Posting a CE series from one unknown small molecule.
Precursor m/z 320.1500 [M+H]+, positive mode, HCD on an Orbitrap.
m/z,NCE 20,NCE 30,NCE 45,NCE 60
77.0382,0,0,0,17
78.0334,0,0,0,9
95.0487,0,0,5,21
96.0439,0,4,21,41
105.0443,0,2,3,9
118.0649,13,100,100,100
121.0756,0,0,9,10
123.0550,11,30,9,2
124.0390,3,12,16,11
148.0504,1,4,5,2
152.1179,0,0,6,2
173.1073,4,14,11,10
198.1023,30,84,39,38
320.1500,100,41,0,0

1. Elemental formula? C18H17N5O
2. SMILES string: n1(-c2ccccc2)nc(C)c(C=NNC(=O)c2ccccn2)c1C
